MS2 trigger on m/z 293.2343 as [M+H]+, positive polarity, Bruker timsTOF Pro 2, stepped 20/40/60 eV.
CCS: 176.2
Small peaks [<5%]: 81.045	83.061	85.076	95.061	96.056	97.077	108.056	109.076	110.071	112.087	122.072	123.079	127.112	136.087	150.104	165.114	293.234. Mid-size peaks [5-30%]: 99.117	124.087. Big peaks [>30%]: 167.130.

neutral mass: 292.2263
formula: C16H28N4O
smiles: C1CN(c2cnn(C)c2)CCN1C(=O)C(CCC)C(C)C
name: 1-[4-(1-methyl-1H-pyrazol-4-yl)piperazin-1-yl]-2-(propan-2-yl)pentan-1-one
